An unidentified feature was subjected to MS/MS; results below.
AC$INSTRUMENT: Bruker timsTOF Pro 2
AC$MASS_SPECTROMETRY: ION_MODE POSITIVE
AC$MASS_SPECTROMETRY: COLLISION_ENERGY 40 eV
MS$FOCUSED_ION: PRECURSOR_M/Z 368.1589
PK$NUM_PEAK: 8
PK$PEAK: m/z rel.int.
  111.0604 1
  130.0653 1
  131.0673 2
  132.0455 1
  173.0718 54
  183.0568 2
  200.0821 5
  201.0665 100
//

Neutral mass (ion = [M+H]+): 368.1589 - 1.0073 = 367.1516 Da.
Considering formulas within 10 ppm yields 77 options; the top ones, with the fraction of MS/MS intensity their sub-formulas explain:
C13H18FN9O3 -0.1 ppm, 100%
C11H20F3N9S +0.5 ppm, 100%
C18H20F3N3O2 +2.3 ppm, 100%
C11H23FN7O4P -4.6 ppm, 100%
Coverage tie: C18H20F3N3O2 and C13H18FN9O3. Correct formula C18H20F3N3O2, mass error +2.3 ppm, RDBE 9.
Given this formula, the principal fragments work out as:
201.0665 C11H9N2O2+, loss of C7H12F3N
200.0821 C11H10N3O+, loss of C7H11F3O
Portions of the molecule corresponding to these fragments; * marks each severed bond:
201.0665 *C(=O)CCc1nc2ccccc2c(=O)[nH]1
Best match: O=C(CCc1nc2ccccc2c(=O)[nH]1)NC1CCCC(C(F)(F)F)C1 [C18H20F3N3O2]
